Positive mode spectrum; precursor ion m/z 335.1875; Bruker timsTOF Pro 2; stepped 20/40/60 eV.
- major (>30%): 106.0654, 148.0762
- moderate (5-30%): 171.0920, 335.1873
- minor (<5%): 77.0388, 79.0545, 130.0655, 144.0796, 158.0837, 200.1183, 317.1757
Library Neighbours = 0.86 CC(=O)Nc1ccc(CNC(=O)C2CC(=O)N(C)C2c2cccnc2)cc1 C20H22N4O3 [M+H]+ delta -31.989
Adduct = [M+H]+
Formula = C20H22N4O
Precursor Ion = C20H23N4O+
Diagnostic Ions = 77.0388 = phenyl
Smiles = CC(=O)Nc1ccc(CNCCc2ccc(-n3cccn3)cc2)cc1
